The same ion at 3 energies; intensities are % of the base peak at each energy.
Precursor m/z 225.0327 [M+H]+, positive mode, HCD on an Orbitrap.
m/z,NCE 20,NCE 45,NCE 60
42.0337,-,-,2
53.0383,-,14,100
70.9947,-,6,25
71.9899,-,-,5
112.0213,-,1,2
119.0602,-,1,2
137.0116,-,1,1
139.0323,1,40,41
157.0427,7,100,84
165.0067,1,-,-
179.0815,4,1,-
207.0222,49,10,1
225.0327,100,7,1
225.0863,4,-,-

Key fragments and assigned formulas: 207.0222 C9H7N2O2S+, 139.0323 C6H7N2S+
Neutral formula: C9H8N2O3S
Tentative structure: Cc1sc2ncc(C(=O)O)c(=O)n2c1C
